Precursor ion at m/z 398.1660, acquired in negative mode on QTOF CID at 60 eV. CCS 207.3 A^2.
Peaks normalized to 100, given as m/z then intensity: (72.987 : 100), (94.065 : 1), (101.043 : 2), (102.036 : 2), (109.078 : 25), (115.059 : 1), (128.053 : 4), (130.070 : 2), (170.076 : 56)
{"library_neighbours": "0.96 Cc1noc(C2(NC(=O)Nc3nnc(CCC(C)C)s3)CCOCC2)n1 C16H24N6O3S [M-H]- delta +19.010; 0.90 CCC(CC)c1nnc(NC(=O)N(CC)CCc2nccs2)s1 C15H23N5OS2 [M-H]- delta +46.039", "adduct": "[M-H]-", "candidate_formulas": "C21H31Cl2NO2 (+0.2 ppm), C12H27ClFN9OS (+0.2 ppm), C20H25N5O2S (+1.0 ppm), C17H29ClF3N3S (+2.5 ppm), C13H27F5N3O3P (+5.7 ppm); 94 CHNOPSFCl formulas within 10 ppm", "formula": "C20H25N5O2S", "groups": "nitrile; urea; benzene ring", "smiles": "O=C(Nc1nnc(CCC(C)C)s1)NC1(c2ccc(C#N)cc2)CCOCC1"}
